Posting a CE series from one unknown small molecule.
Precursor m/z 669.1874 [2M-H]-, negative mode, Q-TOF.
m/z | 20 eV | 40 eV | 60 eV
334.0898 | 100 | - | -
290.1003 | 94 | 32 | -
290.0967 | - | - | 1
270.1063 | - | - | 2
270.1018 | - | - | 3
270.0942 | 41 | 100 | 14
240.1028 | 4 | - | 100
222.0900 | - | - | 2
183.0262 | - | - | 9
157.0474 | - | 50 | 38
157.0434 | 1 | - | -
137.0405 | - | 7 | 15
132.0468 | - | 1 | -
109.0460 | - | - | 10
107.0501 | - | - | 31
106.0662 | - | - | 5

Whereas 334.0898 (C17H14F2NO4-) is the most intense fragment under gentle conditions, 240.1028 (C15H14NO2-) prevails under harsh ones.
FRAGMENTS	334.0898 C17H14F2NO4-, 290.1003 C16H14F2NO2-, 240.1028 C15H14NO2-, 157.0474 C8H7F2O-, 137.0405 C8H6FO-, 107.0501 C7H7O-
FORMULA	C17H15F2NO4
NAME	2-(3-{2-[3-(difluoromethoxy)phenyl]acetamido}phenyl)acetic acid
SMILES	O=C(O)Cc1cccc(NC(=O)Cc2cccc(OC(F)F)c2)c1
